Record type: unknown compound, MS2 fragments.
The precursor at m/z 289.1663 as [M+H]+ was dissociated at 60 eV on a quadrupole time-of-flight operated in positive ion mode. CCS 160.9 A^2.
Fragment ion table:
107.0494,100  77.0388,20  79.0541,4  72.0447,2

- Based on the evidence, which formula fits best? C15H20N4O2
- Identify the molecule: N-[4-(4-hydroxyphenyl)butan-2-yl]-3-(1H-1,2,3-triazol-1-yl)propanamide
- Putative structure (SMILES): CC(CCc1ccc(O)cc1)NC(=O)CCn1ccnn1
